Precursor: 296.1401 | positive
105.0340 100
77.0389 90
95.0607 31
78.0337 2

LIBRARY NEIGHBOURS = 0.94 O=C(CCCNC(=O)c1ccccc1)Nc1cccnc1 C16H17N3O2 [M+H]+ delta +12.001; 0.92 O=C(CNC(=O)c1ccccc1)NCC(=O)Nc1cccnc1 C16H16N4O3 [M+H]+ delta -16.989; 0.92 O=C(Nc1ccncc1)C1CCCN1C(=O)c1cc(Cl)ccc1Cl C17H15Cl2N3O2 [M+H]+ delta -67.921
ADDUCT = [M+H]+
FORMULA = C17H17N3O2
FRAGMENTS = 105.0340 C7H5O+, 95.0607 C5H7N2+, 77.0389 C6H5+
SMILES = O=C(Nc1ccncc1)C1CCCN1C(=O)c1ccccc1
INSTRUMENT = Bruker timsTOF Pro 2
COLLISION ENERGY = 60 eV
CCS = 173.5
